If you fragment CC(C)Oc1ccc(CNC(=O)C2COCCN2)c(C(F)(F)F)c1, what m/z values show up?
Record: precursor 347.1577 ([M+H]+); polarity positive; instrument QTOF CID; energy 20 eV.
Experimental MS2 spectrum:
86.060/26 "C4H8NO+"
175.037/100 "C8H6F3O+"
217.084/77 "C11H12F3O+"
234.110/3 "C11H15F3NO+"
347.158/26 "C16H22F3N2O3+"
CCS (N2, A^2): 187.7
